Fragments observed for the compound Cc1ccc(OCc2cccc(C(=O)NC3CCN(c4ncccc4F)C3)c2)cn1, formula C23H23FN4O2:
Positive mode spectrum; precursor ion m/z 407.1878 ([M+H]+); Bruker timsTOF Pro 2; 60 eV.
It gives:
- 90.0470, 100
- 118.0424, 56
- 125.0519, 20
- 163.0666, 17
- 165.0823, 15
- 89.0392, 13
- 137.0501, 6
- 226.0918, 5
- 129.0699, 5
- 136.0557, 5
- 129.0734, 5
- 97.0330, 5
